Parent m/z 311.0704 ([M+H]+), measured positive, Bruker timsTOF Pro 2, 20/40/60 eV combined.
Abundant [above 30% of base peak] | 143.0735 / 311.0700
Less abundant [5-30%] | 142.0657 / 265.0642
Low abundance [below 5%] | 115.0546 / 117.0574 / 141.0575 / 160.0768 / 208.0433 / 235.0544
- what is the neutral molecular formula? C13H14N2O5S
- Which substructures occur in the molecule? carboxylic acid, alcohol, sulfonamide, benzene ring, pyridine
- Proposed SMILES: Cc1ccc(S(=O)(=O)NCC(O)C(=O)O)c2cccnc12
